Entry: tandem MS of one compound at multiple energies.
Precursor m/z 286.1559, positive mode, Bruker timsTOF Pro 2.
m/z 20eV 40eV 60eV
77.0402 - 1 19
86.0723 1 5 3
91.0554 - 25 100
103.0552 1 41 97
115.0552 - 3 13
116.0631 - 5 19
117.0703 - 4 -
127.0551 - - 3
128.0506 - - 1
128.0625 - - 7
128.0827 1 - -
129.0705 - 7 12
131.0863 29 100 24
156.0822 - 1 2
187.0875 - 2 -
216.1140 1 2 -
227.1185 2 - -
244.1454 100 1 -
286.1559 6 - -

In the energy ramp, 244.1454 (C14H18N3O+) starts as the base peak and 91.0554 (C7H7+) ends as it.
{"adduct": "[M+H]+", "fragments": "244.1454 C14H18N3O+; 131.0863 C10H11+; 129.0705 C10H9+; 116.0631 C9H8+; 115.0552 C9H7+; 103.0552 C8H7+; 91.0554 C7H7+; 77.0402 C6H5+", "formula": "C16H19N3O2", "smiles": "CC(=O)NCCc1noc(C2(c3ccccc3)CCC2)n1"}
